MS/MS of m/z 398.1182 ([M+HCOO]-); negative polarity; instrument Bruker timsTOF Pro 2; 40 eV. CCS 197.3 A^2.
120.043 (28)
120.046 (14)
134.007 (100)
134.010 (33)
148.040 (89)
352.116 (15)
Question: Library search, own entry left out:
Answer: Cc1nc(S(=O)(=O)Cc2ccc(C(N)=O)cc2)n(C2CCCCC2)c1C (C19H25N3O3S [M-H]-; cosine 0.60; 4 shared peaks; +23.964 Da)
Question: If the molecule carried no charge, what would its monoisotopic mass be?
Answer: 353.1198
Question: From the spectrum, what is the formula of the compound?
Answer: C19H19N3O2S
Question: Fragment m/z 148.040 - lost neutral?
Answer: C12H14N2O2S
Question: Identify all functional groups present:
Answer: phenol; urea; benzene ring; pyrrolidine; thiazole
Question: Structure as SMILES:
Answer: N1(C(=O)NCc2cccc(O)c2)CCCC1c1nc2ccccc2s1
